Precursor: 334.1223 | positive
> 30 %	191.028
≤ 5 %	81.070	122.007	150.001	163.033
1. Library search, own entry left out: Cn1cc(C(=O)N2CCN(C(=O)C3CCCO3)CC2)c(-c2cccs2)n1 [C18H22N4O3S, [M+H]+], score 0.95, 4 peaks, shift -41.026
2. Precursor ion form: [M+H]+
3. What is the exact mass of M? 333.1147
4. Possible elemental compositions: C16H19N3O3S (+0.9 ppm), C13H26ClF2NS2 (-3.9 ppm), C15H24ClNO3S (-4.6 ppm), C8H24ClN7OS2 (-6.6 ppm); 65 CHNOPSFCl formulas within 10 ppm
5. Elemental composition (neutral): C16H19N3O3S
6. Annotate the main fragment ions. 191.028 C9H7N2OS+
7. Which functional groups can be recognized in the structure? carboxylic acid; amide; thiophene; pyrazole
8. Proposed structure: C1CC(NC(=O)c2cn(C)nc2-c2cccs2)CCC1C(=O)O
9. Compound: 4-[1-methyl-3-(thiophen-2-yl)-1H-pyrazole-4-amido]cyclohexane-1-carboxylic acid
10. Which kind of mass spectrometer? Bruker timsTOF Pro 2
11. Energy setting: 40 eV
12. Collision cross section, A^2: 178.2
